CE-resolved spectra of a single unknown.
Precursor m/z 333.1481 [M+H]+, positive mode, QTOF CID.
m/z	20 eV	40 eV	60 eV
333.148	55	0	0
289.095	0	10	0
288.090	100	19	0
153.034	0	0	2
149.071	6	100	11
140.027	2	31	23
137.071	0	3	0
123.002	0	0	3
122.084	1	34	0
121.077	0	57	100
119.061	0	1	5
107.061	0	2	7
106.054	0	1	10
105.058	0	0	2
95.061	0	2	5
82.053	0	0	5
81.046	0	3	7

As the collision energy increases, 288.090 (C15H15ClN3O+) gives way to 121.077 (C7H9N2+) as the dominant ion.
Major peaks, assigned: 288.090 C15H15ClN3O+, 149.071 C8H9N2O+, 140.027 C7H7ClN+, 122.084 C7H10N2+, 121.077 C7H9N2+. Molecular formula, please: C17H21ClN4O. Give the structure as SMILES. CN(C)Cc1ccc(NC(=O)C2CCc3nccn3C2)cc1Cl. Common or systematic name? N-{3-chloro-4-[(dimethylamino)methyl]phenyl}-5H,6H,7H,8H-imidazo[1,2-a]pyridine-6-carboxamide.
